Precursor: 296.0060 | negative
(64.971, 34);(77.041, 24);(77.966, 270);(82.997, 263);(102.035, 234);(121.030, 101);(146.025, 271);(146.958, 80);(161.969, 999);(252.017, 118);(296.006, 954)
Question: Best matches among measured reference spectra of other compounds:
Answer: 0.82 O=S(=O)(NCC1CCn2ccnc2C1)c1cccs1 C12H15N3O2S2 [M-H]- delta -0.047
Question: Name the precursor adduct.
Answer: [M-H]-
Question: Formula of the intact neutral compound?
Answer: C12H11NO4S2
Question: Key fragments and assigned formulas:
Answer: 252.017 C11H10NO2S2-, 161.969 C4H4NO2S2-, 102.035 C7H4N-, 82.997 C4H3S-, 77.966 NO2S-
Question: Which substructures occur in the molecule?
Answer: carboxylic acid, sulfonamide, benzene ring, thiophene
Question: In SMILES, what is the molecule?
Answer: O=C(O)c1ccc(CNS(=O)(=O)c2cccs2)cc1
Question: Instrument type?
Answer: Bruker timsTOF Pro 2
Question: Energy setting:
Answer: 20/40/60 eV combined
Question: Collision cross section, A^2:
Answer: 165.2
